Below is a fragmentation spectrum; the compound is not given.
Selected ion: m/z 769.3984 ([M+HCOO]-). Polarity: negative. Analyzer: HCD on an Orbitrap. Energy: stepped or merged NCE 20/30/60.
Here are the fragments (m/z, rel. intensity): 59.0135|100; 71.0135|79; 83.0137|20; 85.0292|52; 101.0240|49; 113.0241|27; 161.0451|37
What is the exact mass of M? 724.4034
State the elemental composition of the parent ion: C39H61O15-
Annotate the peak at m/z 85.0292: C4H5O2-
Which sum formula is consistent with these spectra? C38H60O13
What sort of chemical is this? Steroidal glycosides
Substructure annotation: ester; ketone; alcohol; glycoside; steroid-type tetracycle
Putative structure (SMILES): CC(=O)OC(C)(C)CCC(=O)C(C)(O)C1C(O)CC2(C)C3CC=C4C(CC(O)C(OC5OC(CO)C(O)C(O)C5O)C4(C)C)C3(C)C(=O)CC12C
